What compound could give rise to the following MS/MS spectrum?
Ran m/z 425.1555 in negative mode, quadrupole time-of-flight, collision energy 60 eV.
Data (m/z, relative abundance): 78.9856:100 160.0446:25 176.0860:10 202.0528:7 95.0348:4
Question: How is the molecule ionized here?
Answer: [M+HCOO]-
Question: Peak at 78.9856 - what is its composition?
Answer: CH3O2S-
Question: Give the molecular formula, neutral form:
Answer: C19H25FN2O3S
Question: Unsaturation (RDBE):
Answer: 8
Question: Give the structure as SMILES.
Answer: CS(=O)(=O)C1CCC(NC(=O)N2CC=C(c3ccc(F)cc3)CC2)CC1
